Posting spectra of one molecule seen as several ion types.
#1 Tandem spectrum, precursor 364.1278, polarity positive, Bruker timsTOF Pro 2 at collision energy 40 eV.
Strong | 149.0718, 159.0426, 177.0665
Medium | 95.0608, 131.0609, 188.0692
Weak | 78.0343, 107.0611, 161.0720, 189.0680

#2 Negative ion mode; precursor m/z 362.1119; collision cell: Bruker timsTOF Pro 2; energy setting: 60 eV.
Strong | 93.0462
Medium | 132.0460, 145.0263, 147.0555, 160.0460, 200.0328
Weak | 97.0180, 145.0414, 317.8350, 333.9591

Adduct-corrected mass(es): 363.1205 from 364.1278 as [M+H]+; 363.1192 from 362.1119 as [M-H]-.
Molecular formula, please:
C18H16F3N3O2
Major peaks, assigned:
from the [M-H]- precursor, 200.0328 C9H5F3NO-, 147.0555 C8H7N2O-, 145.0263 C7H4F3-, 132.0460 C8H6NO-, 93.0462 C5H5N2-
Output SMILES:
N1(Cc2cccc(C(F)(F)F)c2)CC(C(=O)Nc2ccccn2)CC1=O
